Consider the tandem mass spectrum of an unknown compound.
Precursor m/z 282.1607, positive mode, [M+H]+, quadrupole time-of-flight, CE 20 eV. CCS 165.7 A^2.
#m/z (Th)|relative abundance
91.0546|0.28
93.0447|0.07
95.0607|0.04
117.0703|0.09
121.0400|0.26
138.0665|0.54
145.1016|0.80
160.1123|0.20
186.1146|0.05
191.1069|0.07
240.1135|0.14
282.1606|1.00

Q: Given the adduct [M+H]+, what is the neutral mass? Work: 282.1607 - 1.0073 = 281.1534 Da.
Even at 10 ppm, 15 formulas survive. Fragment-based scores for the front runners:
C14H20FN3O2 -1.9 ppm, 94%
C17H19N3O +2.2 ppm, 100%
C14H23N3OS -9.8 ppm, 94%
Best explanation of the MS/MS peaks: C17H19N3O (+2.2 ppm, RDBE 10).
Reading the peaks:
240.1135 C14H14N3O+, loss of C3H6
160.1123 C11H14N+, loss of C6H6N2O
145.1016 C11H13+, loss of C6H7N3O
138.0665 C6H8N3O+, loss of C11H12
121.0400 C6H5N2O+, loss of C11H15N
117.0703 C9H9+, loss of C8H11N3O
91.0546 C7H7+, loss of C10H13N3O; benzyl/tropylium
Which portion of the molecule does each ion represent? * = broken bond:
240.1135 *C(Cc1ccccc1)NC(=O)c1cnc(C)cn1
160.1123 *NC(Cc1ccccc1)C1CC1
145.1016 *C(Cc1ccccc1)C1CC1
138.0665 *NC(=O)c1cnc(C)cn1
Structure: Cc1cnc(C(=O)NC(Cc2ccccc2)C2CC2)cn1 (C17H19N3O).
